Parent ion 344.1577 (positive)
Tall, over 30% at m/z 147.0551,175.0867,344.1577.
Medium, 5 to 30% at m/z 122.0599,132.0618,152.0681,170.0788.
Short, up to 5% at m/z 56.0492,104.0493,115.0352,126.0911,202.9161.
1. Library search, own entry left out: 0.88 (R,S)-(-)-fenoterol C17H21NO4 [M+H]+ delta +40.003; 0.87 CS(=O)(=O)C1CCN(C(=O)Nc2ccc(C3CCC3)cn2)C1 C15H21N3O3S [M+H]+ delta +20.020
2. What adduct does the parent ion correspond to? [M+H]+
3. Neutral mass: 343.1508
4. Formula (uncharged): C16H20F3N3O2
5. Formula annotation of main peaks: 175.0867 C10H11N2O+, 170.0788 C6H11F3NO+, 147.0551 C8H7N2O+
6. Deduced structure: O=C(Nc1ccc(C2CCC2)cn1)N1CCC(O)(C(F)(F)F)CC1
7. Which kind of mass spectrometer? Orbitrap ID-X
8. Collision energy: stepped or merged NCE 20/45/60
